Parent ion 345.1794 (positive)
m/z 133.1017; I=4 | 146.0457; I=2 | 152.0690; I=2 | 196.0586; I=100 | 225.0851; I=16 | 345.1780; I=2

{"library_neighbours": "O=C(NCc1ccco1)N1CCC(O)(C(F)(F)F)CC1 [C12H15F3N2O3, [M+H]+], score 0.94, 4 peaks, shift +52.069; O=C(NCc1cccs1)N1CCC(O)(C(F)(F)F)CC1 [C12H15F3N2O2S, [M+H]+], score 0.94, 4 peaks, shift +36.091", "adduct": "[M+H]+", "neutral_mass": "344.1712", "candidate_formulas": "C12H21FN8O3 (+0.2 ppm), C9H26Cl2N10 (+0.7 ppm), C17H23F3N2O2 (+2.8 ppm), C18H29ClO4 (-9.6 ppm); 51 CHNOPSFCl formulas within 10 ppm", "formula": "C17H23F3N2O2", "smiles": "Cc1cc(C)c(CNC(=O)N2CCC(O)(C(F)(F)F)CC2)c(C)c1", "instrument": "Bruker timsTOF Pro 2", "collision_energy": "20 eV", "ccs": "179.3"}
